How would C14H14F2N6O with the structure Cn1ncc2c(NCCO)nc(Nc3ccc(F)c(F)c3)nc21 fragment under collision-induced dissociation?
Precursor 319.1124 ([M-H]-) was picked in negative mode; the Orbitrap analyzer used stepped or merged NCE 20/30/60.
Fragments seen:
113.0136 4
121.0510 2
128.0307 5 C6H4F2N-
133.0197 7
153.0257 100
275.0843 4 C12H9F2N6-
289.1000 7 C13H11F2N6-
301.0997 5 C14H11F2N6-
319.1100 59 C14H13F2N6O-
